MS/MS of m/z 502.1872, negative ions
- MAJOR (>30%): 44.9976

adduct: [M+HCOO]-
formula: C21H27N7O3S
smiles: CC(C)n1nnc2cc(S(=O)(=O)N(C)CC(=O)N3CCN(c4ccccn4)CC3)ccc21
instrument: Orbitrap ID-X
collision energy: NCE 20
